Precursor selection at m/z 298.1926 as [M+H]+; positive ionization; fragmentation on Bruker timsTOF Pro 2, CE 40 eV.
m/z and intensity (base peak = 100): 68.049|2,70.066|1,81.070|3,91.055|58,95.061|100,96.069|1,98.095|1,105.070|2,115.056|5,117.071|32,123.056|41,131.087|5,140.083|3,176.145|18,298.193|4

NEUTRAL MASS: 297.1841
PRECURSOR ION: C18H24N3O+
FRAGMENTS: 123.056 C6H7N2O+; 95.061 C5H7N2+; 91.055 C7H7+
DIAGNOSTIC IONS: 91.055 = benzyl/tropylium
FORMULA: C18H23N3O
RDBE: 9
GROUPS: amide, benzene ring, pyrrolidine, pyrazole
SMILES: Cn1cc(CC(=O)N2CCCC2CCc2ccccc2)cn1
